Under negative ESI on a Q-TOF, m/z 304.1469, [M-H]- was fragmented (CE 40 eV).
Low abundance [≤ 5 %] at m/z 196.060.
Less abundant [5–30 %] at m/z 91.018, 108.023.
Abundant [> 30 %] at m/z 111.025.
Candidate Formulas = C16H20FN3O2 (+0.7 ppm), C18H24ClNO (-1.5 ppm), C13H21F2N3O3 (-3.0 ppm), C12H16FN9 (+9.5 ppm); 20 CHNOPSFCl formulas within 10 ppm
Formula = C16H20FN3O2
Smiles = CC(C#N)CNC(=O)C(c1cccc(F)c1)N1CCOCC1
